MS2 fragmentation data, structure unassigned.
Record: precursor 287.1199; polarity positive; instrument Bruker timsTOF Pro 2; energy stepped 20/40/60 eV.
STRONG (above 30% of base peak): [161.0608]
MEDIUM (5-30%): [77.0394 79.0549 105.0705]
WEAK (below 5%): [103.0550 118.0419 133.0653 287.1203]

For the [M+H]+ case the neutral comes to 287.1199 - 1.0073 = 286.1126 Da.
Got 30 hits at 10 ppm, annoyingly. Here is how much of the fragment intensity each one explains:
C9H15FN8S +0.6 ppm, 100%
C13H16F2N2O3 -1.0 ppm, 100%
C17H19O2P +1.2 ppm, 100%
C16H15FN2O2 +3.0 ppm, 100%
Coverage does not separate C16H15FN2O2 from C17H19O2P; the formula is C16H15FN2O2 (+3.0 ppm, RDBE 10).
Key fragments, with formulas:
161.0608 C10H9O2+, loss of C6H7FN2
133.0653 C9H9O+, loss of C7H7FN2O
118.0419 C8H6O+, loss of C8H10FN2O
Substructures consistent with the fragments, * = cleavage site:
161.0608 *C(=O)c1ccc2c(c1)C(C)CO2
133.0653 *c1ccc2c(c1)C(C)CO2
118.0419 *c1ccc2c(c1)C(*)CO2
What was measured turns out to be CC1COc2ccc(C(=O)NCc3ncccc3F)cc21, i.e. C16H15FN2O2.
